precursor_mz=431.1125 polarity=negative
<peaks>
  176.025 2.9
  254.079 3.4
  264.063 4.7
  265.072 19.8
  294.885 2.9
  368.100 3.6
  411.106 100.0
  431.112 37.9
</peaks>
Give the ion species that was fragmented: [M-H]-
Calculate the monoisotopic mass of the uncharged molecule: 432.1209
Possible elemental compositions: C13H20F4N6O4S (-1.2 ppm), C16H30FO6PS2 (-1.8 ppm), C21H16F4N4O2 (-2.7 ppm), C29H20O2S (+3.2 ppm); 131 CHNOPSFCl formulas within 5 ppm
Which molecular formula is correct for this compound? C21H16F4N4O2
Peak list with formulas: 411.106 C21H14F3N4O2-; 368.100 C20H13F3N3O-
Structure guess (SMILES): CC1=C(C(=O)Nc2cc3cn[nH]c3cc2F)C(c2ccc(C(F)(F)F)cc2)CC(=O)N1
Instrument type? Orbitrap ID-X
Collision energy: 20% (normalized)
